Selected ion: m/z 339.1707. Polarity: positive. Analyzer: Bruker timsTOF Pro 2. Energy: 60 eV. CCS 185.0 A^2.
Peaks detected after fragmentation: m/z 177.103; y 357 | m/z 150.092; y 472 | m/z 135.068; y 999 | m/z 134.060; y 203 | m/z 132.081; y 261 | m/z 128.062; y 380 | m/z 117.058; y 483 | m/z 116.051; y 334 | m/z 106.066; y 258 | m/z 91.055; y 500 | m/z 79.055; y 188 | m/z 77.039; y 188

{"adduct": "[M+H]+", "precursor_ion": "C20H23N2O3+", "formula": "C20H22N2O3", "groups": "amide, alcohol, benzene ring, pyridine", "smiles": "O=C(NC1CC(CO)(c2ccccc2)C1)c1cc(C2CC2)[nH]c(=O)c1"}
